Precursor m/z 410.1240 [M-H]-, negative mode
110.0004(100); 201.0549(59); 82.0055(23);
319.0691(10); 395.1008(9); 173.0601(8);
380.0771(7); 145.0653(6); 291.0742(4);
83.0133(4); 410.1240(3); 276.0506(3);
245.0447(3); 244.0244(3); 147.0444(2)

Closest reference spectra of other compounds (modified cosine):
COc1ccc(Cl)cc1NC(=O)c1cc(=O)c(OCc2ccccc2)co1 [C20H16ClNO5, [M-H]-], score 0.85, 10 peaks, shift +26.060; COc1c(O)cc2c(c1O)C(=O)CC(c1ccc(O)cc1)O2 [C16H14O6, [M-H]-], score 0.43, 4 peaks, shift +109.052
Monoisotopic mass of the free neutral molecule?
411.1318
From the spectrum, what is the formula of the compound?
C22H21NO7
Precursor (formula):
C22H20NO7-
Key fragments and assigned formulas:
395.1008 C21H17NO7-; 380.0771 C20H14NO7-; 319.0691 C15H13NO7-; 291.0742 C14H13NO6-; 201.0549 C12H9O3-; 173.0601 C11H9O2-; 110.0004 C5H2O3-; 82.0055 C4H2O2-
What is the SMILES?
COc1cc(NC(=O)c2cc(=O)c(OCc3ccccc3)co2)cc(OC)c1OC
Instrument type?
Orbitrap ID-X
Collision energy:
NCE 30%
